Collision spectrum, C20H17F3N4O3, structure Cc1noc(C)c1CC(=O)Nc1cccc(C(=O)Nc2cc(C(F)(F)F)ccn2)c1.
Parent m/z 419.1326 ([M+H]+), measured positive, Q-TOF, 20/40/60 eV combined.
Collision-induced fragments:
over 30% at m/z 257.093 [C14H13N2O3+],419.134 [C20H18F3N4O3+].
5 to 30% at m/z 110.061,146.023 [C8H4NO2+],401.123 [C20H16F3N4O2+].
up to 5% at m/z 118.066,146.061,159.092.
